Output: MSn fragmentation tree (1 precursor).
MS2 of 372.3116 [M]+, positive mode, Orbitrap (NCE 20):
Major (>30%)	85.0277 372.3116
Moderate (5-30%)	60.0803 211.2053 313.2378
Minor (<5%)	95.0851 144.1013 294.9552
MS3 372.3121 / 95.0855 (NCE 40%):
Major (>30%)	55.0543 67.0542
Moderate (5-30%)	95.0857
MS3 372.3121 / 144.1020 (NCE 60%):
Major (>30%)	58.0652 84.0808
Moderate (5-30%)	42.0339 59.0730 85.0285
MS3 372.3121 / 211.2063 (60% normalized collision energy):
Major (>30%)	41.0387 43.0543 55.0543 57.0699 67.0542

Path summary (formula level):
C21H42NO4+, minus C14H31NO4 gives C7H11+
C21H42NO4+, minus C14H28O2 gives C7H14NO2+
C21H42NO4+, minus C7H15NO3 gives C14H27O+
Formula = C21H42NO4+
Np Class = Fatty acids; Fatty esters
Name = Tetradecanoylcarnitine
Smiles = CCCCCCCCCCCCCC(=O)OC(CC(=O)O)C[N+](C)(C)C
Reported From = Homo sapiens
